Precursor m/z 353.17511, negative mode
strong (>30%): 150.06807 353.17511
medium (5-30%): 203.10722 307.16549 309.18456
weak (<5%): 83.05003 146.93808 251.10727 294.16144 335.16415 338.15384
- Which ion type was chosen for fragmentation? [M-H]-
- Which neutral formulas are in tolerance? C22H26O4 (-2.0 ppm), C15H23FN6O3 (+2.3 ppm), C16H31ClO6 (+4.2 ppm); 26 CHNOPSFCl formulas within 5 ppm
- Formula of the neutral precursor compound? C22H26O4
- Instrument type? Orbitrap ID-X
- Which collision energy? NCE 20%
